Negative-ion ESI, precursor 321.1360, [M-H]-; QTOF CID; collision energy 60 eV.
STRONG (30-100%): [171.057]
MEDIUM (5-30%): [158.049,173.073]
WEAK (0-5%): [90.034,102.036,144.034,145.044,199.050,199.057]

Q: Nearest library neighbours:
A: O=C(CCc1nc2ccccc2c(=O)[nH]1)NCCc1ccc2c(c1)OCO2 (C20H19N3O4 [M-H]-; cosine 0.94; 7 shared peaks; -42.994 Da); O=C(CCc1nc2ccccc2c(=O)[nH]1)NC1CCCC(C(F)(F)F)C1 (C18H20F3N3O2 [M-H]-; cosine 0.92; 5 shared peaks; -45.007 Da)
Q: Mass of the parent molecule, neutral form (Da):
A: 322.1430
Q: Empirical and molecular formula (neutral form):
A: C18H18N4O2
Q: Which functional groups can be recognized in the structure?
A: amide, benzene ring, pyridine, pyrimidine
Q: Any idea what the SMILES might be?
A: Cc1cccnc1CNC(=O)CCc1nc2ccccc2c(=O)[nH]1
